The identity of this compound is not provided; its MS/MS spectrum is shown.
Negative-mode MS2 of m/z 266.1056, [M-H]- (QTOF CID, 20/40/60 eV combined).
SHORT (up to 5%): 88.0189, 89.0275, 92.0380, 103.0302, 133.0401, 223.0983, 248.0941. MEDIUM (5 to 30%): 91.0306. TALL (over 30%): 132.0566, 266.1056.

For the [M-H]- case the neutral comes to 266.1056 + 1.0073 = 267.1129 Da.
Neutral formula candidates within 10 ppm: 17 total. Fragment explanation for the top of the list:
C11H14FN5O2 -1.0 ppm, 100%
C12H18N3O2P -2.9 ppm, 100%
C14H13N5O +3.2 ppm, 100%
Coverage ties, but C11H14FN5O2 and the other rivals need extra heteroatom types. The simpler C14H13N5O is right (+3.2 ppm; RDBE 11).
Fragments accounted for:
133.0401 C7H5N2O-, loss of C7H7N3
132.0566 C7H6N3-, loss of C7H6N2O
91.0306 C5H3N2-, loss of C9H9N3O
89.0275 C6H3N-, loss of C8H9N4O
Assign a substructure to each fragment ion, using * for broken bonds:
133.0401 *C(=O)Nc1cncc(C)c1
132.0566 *c1ccc2nnc(C)n2c1
91.0306 *Nc1cncc(*)c1
Everything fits Cc1cncc(NC(=O)c2ccc3nnc(C)n3c2)c1, a C14H13N5O molecule.
Similar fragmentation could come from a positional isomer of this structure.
